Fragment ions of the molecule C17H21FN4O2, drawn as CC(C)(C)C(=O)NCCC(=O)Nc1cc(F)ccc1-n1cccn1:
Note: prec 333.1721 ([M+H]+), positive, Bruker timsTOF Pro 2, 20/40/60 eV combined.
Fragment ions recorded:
mz,intensity,formula
72.045,4,C3H6NO+
85.065,6,C5H9O+
102.091,3,C5H12NO+
114.092,14,C6H12NO+
151.067,3,C8H8FN2+
156.103,100,C8H14NO2+
178.078,10,C9H9FN3+
Ion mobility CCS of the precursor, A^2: 179.5
